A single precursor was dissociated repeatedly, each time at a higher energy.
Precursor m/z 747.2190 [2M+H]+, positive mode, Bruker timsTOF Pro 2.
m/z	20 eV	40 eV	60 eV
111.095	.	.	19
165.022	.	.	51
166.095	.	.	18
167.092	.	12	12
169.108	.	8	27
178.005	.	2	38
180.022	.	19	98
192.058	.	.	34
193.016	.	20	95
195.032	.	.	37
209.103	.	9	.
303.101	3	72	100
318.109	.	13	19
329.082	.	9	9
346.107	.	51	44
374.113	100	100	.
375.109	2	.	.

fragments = 374.113 C16H17ClN7O2+, 169.108 C7H13N4O+, 167.092 C7H11N4O+
formula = C16H16ClN7O2
smiles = c1(C2CCCN(C(=O)c3cn(-c4ccccc4Cl)nn3)C2)nc(=O)[nH][nH]1
